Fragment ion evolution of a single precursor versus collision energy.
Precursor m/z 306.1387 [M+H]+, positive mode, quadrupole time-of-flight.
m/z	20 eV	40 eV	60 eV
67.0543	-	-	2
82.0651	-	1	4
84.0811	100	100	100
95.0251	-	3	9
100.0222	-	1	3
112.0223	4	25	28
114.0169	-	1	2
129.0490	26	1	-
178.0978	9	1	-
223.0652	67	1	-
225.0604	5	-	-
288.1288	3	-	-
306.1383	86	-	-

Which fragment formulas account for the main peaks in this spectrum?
223.0652 C9H11N4OS+; 129.0490 C5H9N2S+; 112.0223 C5H6NS+; 84.0811 C5H10N+
From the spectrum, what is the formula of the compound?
C14H19N5OS
Connectivity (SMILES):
O=C(NCCc1nccs1)c1ccn(C2CCCNC2)n1
